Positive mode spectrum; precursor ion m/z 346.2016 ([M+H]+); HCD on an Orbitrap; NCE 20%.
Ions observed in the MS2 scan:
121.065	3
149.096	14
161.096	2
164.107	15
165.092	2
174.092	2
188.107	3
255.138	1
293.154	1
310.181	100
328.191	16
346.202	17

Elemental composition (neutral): C20H27NO4
Which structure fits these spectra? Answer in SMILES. COc1ccc(C(O)C(C)NC(C)C(O)c2ccc(OC)cc2)cc1
